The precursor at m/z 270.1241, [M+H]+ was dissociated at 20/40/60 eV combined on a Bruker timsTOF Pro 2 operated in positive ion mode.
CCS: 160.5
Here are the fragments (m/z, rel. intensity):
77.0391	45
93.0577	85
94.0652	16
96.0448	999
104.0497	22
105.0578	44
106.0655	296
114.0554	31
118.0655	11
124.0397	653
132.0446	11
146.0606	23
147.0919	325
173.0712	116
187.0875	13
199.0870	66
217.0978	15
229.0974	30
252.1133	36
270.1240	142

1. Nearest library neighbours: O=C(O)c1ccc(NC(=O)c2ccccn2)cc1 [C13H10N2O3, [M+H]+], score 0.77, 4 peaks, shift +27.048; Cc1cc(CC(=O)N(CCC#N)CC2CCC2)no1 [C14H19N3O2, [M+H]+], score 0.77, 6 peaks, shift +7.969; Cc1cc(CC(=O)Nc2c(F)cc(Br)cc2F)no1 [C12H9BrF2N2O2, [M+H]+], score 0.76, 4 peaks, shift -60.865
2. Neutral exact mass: 269.1164
3. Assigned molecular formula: C15H15N3O2
4. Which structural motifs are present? amide; nitrile; benzene ring
5. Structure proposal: Cc1cc(CC(=O)N(CCC#N)c2ccccc2)no1
